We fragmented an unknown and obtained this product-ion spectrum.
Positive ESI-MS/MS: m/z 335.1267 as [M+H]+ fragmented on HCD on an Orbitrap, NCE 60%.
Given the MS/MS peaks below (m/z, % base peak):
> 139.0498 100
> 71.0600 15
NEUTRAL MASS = 334.1197
PRECURSOR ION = C16H20ClN4O2+
FRAGMENTS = 139.0498 C6H7N2O2+; 71.0600 C3H7N2+
FORMULA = C16H19ClN4O2
RDBE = 9
GROUPS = amide, methoxy, aniline nitrogen, benzene ring, piperazine, pyrazole, aryl chloride
SMILES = COc1nn(C)cc1C(=O)N1CCN(c2ccccc2Cl)CC1
